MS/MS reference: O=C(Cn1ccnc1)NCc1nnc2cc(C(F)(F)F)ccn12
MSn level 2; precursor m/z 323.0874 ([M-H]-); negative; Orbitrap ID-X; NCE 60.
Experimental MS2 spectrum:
strong (>30%): 159.017 186.027
medium (5-30%): 41.998 [CNO-] 67.030 [C3H3N2-] 134.022
